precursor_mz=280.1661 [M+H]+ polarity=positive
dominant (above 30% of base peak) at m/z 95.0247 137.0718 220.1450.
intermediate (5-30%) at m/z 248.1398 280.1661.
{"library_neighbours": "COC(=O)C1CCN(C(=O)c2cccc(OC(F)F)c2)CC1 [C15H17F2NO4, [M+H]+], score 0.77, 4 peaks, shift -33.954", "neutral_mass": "279.1583", "candidate_formulas": "C14H21N3O3 (+1.9 ppm), C13H26ClNO3 (-4.6 ppm), C8H22N7O2P (+5.6 ppm); 10 CHNOPSFCl formulas within 10 ppm", "formula": "C14H21N3O3", "fragments": "220.1450 C12H18N3O+, 137.0718 C7H9N2O+, 95.0247 C4H3N2O+", "smiles": "COC(=O)C1CCCCN1C(=O)c1ccn(C(C)C)n1", "instrument": "Bruker timsTOF Pro 2", "collision_energy": "20/40/60 eV combined", "ccs": "164.8"}
